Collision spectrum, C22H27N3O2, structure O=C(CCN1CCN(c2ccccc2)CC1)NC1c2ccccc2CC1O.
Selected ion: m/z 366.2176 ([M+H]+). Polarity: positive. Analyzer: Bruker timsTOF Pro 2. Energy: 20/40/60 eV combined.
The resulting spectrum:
(70.066,46)|(77.040,28)|(104.050,133)|(132.082,350)|(160.100,151)|(175.124,999)|(186.092,45)|(348.208,43)|(366.218,949)
CCS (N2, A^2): 199.6
